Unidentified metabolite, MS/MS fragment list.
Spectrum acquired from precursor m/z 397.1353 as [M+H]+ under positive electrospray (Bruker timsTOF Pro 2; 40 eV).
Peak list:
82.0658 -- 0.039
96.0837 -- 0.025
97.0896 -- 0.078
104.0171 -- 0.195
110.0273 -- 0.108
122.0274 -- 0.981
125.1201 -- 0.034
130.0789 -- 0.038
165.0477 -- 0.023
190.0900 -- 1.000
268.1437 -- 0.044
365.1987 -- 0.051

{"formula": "C19H25ClN2O3S", "smiles": "O=C(NC1CC(c2ccccc2Cl)C1)N1CCC2(CCC2)S(=O)(=O)CC1"}
